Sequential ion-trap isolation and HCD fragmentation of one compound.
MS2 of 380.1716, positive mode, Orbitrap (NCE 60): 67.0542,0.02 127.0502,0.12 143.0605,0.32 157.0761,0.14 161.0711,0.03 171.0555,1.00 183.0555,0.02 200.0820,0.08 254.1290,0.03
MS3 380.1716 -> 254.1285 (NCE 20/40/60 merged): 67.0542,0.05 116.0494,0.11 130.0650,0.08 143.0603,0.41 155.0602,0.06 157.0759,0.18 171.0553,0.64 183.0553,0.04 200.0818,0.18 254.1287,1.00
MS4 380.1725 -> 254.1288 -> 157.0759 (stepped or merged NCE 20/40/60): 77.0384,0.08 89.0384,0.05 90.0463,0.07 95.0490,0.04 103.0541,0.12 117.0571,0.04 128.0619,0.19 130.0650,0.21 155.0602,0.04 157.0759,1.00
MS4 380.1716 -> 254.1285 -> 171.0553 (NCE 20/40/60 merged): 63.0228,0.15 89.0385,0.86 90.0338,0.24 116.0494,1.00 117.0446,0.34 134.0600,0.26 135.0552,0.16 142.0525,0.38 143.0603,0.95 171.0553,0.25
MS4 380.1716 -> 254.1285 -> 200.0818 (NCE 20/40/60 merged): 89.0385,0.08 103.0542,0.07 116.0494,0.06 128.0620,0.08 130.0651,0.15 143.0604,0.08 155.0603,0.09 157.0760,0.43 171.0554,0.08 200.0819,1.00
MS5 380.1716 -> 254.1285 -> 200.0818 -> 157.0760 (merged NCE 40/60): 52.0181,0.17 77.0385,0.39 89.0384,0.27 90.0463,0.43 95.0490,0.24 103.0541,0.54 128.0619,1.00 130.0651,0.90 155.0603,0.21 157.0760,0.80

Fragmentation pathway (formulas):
C20H22N5O3+ -(C5H6N2O2)-> C15H16N3O+ -(C5H7NO)-> C10H9N2+
C20H22N5O3+ -(C5H6N2O2)-> C15H16N3O+ -(C5H9N)-> C10H7N2O+
C20H22N5O3+ -(C5H6N2O2)-> C15H16N3O+ -(C4H6)-> C11H10N3O+ -(CHNO)-> C10H9N2+
Selected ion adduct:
[M+H]+
What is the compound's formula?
C20H21N5O3
Please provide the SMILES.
COc1cnc(OC2CCN(C(=O)c3cccc(-n4cccn4)c3)CC2)nc1
